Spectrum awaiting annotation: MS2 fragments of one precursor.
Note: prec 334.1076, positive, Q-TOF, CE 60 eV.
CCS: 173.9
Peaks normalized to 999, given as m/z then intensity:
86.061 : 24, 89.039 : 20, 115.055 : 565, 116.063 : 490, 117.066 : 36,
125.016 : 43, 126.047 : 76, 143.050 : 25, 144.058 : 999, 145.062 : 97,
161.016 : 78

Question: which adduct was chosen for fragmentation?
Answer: [M+H]+
Question: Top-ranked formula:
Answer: C15H16ClN5O2
Question: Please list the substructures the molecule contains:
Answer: amide, benzene ring, morpholine, aryl chloride
Question: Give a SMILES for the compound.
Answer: O=C(C1CC1c1ccccc1Cl)N1CCOCC1c1nnn[nH]1
Question: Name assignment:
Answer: rac-4-[(1R,2R)-2-(2-chlorophenyl)cyclopropanecarbonyl]-3-(1H-1,2,3,4-tetrazol-5-yl)morpholine
